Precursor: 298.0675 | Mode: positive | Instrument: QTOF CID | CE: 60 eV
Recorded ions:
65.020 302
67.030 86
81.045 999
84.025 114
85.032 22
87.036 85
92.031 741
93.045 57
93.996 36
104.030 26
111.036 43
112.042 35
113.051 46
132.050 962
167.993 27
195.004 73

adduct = [M+H]+
formula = C9H13F2N3O4S
smiles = CC(C(=O)O)N(C)S(=O)(=O)c1cnn(CC(F)F)c1
name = 2-[N-methyl-1-(2,2-difluoroethyl)-1H-pyrazole-4-sulfonamido]propanoic acid
